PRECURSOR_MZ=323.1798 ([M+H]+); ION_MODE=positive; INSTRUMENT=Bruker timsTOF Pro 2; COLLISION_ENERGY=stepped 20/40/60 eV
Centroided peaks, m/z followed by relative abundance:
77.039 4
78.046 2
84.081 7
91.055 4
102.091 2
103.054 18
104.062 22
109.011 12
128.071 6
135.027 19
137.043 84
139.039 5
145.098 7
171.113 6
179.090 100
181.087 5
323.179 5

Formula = C17H26N2O2S
Smiles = CC(C)Sc1ccc(C(C)NC(=O)N2CCCC(O)C2)cc1
